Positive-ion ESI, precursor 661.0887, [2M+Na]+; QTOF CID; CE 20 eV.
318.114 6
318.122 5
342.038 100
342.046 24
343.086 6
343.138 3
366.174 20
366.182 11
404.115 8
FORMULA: C13H12F3NO3S
